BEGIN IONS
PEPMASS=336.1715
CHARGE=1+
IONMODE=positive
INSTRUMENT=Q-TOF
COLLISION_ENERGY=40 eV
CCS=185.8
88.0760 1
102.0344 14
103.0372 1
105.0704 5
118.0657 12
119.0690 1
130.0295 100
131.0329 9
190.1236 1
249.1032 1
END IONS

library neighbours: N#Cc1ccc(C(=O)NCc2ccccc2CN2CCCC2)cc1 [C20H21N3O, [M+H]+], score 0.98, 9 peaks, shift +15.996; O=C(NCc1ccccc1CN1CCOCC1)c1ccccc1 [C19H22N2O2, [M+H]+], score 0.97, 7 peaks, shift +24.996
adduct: [M+H]+
formula: C20H21N3O2
fragments: 130.0295 C8H4NO+; 118.0657 C8H8N+; 105.0704 C8H9+; 102.0344 C7H4N+
rdbe: 12
smiles: N#Cc1ccc(C(=O)NCc2ccccc2CN2CCC(O)C2)cc1
name: 4-cyano-N-({2-[(3-hydroxypyrrolidin-1-yl)methyl]phenyl}methyl)benzamide
